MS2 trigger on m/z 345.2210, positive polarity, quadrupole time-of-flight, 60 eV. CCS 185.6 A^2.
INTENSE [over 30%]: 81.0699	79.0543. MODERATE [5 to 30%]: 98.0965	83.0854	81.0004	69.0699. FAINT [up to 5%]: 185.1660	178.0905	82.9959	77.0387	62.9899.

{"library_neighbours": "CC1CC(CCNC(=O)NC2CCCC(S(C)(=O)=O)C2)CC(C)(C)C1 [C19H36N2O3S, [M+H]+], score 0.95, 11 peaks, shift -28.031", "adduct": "[M+H]+", "candidate_formulas": "C17H32N2O3S (+1.0 ppm), C22H29FO2 (-4.2 ppm), C13H31F2N4O2P (-4.5 ppm), C17H32F4S (-6.9 ppm), C13H28N8OS (+8.8 ppm); 23 CHNOPSFCl formulas within 10 ppm", "formula": "C17H32N2O3S", "smiles": "CC1(C)CCCC(CNC(=O)NC2CCCC(S(C)(=O)=O)C2)C1"}
